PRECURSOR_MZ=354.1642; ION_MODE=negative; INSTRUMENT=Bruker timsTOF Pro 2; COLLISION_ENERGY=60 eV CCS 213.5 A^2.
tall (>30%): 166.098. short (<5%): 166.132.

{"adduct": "[M-H]-", "formula": "C20H25N3OS", "groups": "amide, secondary amine, benzene ring, pyrrolidine, thiazole", "smiles": "C1CCc2cc(-c3nc(NC(=O)CCC4CCNC4)sc3C)ccc21"}
